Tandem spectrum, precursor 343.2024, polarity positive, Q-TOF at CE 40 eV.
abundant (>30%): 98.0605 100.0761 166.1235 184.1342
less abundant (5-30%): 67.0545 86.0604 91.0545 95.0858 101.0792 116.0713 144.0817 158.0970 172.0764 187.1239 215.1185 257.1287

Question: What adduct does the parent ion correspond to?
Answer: [M+H]+
Question: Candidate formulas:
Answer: C20H26N2O3 (+2.3 ppm), C18H28F2N2S (+2.9 ppm), C20H29ClF2 (+7.4 ppm), C25H26O (-9.5 ppm); 39 CHNOPSFCl formulas within 10 ppm
Question: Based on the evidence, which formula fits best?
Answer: C20H26N2O3
Question: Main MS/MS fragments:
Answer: 184.1342 C10H18NO2+; 166.1235 C10H16NO+; 144.0817 C10H10N+; 100.0761 C5H10NO+; 98.0605 C5H8NO+
Question: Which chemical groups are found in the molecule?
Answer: alcohol, tertiary amine, benzene ring, morpholine
Question: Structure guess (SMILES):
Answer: Cc1ccc(-c2cc(CN3CCOCC3C3CCCC3O)on2)cc1
